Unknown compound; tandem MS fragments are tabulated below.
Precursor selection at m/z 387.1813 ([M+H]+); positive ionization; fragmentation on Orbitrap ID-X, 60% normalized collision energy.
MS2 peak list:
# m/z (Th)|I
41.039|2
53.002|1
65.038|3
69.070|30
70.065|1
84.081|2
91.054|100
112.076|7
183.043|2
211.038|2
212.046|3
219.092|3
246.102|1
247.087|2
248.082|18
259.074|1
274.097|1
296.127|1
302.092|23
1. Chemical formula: C23H22N4O2
2. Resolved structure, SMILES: O=C(c1ccc2c(c1)n(Cc1ccccc1)c(=O)c1ccnn12)N1CCCCC1
3. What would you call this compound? 5-BENZYL-7-(PIPERIDINE-1-CARBONYL)-4H,5H-PYRAZOLO[1,5-A]QUINOXALIN-4-ONE
